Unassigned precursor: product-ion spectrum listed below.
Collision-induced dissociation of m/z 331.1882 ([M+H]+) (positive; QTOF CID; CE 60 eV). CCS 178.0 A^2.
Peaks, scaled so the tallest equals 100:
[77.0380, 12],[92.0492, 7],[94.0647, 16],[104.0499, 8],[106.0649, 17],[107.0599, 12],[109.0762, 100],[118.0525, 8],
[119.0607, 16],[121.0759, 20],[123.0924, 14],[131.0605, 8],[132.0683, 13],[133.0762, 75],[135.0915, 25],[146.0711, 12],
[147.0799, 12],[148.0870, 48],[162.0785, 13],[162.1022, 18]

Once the [M+H]+ adduct is accounted for, M = 331.1882 - 1.0073 = 330.1809 Da.
Mass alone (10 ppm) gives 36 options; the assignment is C16H22N6O2, error +1.5 ppm, RDBE 9.
Annotated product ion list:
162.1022 C9H12N3+, loss of C7H11N3O2
148.0870 C8H10N3+, loss of C8H13N3O2
135.0915 C8H11N2+, loss of C8H12N4O2
133.0762 C8H9N2+, loss of C8H14N4O2
121.0759 C7H9N2+, loss of C9H14N4O2
109.0762 C6H9N2+, loss of C10H14N4O2
106.0649 C7H8N+, loss of C9H15N5O2
Fragment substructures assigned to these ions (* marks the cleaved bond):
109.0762 *C(*)c1cnn(C)c1C
Verdict: O=C1CC(NCc2nc(C3CC3)no2)C(c2cnn(C)c2C)N1C (formula C16H22N6O2).
